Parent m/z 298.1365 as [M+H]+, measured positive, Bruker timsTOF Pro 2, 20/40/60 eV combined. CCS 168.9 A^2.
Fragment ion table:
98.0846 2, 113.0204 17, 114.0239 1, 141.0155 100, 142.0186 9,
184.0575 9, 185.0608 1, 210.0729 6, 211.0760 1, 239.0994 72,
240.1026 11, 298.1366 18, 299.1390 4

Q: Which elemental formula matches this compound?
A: C14H17F2N3O2
Q: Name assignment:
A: 3-[4-(2,4-difluorobenzoyl)piperazin-1-yl]propanamide
Q: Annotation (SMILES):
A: NC(=O)CCN1CCN(C(=O)c2ccc(F)cc2F)CC1
